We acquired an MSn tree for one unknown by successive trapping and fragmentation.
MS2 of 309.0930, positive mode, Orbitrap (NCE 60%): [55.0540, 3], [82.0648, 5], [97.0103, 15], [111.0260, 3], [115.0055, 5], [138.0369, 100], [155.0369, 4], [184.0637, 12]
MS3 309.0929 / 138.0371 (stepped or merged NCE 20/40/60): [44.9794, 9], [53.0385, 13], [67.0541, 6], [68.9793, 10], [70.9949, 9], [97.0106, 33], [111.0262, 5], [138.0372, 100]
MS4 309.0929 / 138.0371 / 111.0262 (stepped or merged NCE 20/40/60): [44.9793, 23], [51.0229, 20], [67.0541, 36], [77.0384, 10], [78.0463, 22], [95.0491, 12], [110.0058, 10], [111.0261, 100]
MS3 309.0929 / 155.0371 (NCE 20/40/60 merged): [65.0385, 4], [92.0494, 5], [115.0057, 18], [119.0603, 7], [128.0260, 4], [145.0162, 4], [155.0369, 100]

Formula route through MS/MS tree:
C14H18ClN4S+, minus C7H10ClN3 gives C7H8NS+, minus CHN gives C6H7S+
C14H18ClN4S+, minus C7H10N2S gives C7H8ClN2+
1. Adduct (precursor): [M+H]+
2. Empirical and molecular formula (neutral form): C14H17ClN4S
3. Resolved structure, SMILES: Clc1cnn(CC2CN(Cc3nc4c(s3)CCC4)C2)c1
